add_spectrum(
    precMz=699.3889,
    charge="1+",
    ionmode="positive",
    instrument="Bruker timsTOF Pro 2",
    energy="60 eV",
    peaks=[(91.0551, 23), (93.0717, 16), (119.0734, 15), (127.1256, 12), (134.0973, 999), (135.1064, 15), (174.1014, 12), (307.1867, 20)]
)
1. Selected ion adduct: [2M+H]+
2. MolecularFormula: C20H23N5O
3. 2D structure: CN(C)c1cccc(CNC(=O)Nc2nn(C)cc2-c2ccccc2)c1
